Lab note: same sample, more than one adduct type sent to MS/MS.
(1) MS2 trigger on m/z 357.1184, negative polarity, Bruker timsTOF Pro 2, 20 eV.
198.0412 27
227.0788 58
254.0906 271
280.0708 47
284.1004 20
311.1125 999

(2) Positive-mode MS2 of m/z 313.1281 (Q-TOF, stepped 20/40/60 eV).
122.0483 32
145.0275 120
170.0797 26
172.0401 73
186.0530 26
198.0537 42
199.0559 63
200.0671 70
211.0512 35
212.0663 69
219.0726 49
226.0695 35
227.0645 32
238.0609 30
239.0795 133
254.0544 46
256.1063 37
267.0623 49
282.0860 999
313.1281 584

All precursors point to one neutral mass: 312.1202 from 357.1184 as [M+HCOO]-, 312.1208 from 313.1281 as [M+H]+.
1. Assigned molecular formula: C14H15F3N4O
2. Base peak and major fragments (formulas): from the [M+HCOO]- precursor, 311.1125 C14H14F3N4O-; 280.0708 C13H9F3N3O-; 254.0906 C12H11F3N3-; 227.0788 C11H10F3N2-
3. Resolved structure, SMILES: CCc1c(NC(=O)NC)cnn1-c1cccc(C(F)(F)F)c1
